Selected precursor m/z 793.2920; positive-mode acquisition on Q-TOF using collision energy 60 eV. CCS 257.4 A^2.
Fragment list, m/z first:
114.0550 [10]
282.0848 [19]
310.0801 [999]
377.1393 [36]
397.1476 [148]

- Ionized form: [2M+H]+
- Predicted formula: C18H19F3N4O3
- Determine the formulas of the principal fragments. 397.1476 C18H20F3N4O3+; 310.0801 C14H11F3N3O2+
- Note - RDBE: 10
- Structure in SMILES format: Cc1ccc(NC(=O)c2cnn(C)c2C(F)(F)F)cc1C(=O)N1CCOCC1
